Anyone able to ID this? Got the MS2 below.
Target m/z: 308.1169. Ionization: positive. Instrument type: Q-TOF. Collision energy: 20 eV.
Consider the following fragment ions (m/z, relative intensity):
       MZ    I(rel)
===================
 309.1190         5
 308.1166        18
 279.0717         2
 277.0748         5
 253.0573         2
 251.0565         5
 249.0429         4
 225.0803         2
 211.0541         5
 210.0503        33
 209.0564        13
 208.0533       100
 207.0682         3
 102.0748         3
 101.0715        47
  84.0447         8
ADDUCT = [M+H]+
FORMULA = C15H18ClN3O2
SMILES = CN1C(=O)CC(NC(=O)N2CCC2)C1c1ccc(Cl)cc1
